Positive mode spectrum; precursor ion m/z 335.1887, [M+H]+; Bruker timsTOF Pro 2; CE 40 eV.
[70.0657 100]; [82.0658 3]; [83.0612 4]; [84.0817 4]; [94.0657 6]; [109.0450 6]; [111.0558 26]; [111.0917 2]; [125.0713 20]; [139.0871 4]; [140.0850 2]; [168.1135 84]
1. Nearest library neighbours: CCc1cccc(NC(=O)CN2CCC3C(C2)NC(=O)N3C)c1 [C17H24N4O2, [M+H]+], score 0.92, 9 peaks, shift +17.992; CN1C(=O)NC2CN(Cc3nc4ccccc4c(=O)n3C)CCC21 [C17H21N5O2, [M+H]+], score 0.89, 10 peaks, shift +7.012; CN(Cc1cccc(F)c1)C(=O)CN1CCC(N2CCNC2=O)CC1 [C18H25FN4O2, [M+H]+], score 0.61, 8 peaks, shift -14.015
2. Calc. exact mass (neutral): 334.1805
3. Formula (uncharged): C17H23FN4O2
4. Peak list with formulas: 168.1135 C8H14N3O+, 125.0713 C6H9N2O+, 111.0558 C5H7N2O+, 109.0450 C7H6F+, 70.0657 C4H8N+
5. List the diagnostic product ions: 109.0450 = fluorobenzyl, 84.0817 = tetrahydropyridinium (piperidine type)
6. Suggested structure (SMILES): CN(Cc1ccccc1F)C(=O)CN1CCC2C(C1)NC(=O)N2C
